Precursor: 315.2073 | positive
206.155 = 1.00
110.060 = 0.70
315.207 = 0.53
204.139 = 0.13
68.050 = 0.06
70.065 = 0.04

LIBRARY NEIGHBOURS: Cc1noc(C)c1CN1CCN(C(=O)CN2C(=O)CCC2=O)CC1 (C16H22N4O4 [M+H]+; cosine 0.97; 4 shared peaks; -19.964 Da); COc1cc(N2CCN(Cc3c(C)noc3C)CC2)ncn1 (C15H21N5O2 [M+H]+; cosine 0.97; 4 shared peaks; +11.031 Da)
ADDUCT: [M+H]+
FORMULA: C19H26N2O2
DIAGNOSTIC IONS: 70.065 = pyrrolinium (proline/pyrrolidine immonium)
GROUPS: tertiary amine; benzene ring; pyrrolidine
SMILES: Cc1noc(C)c1CN1CCC(OCCCc2ccccc2)C1
INSTRUMENT: Bruker timsTOF Pro 2
COLLISION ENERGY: 20 eV
CCS: 176.7
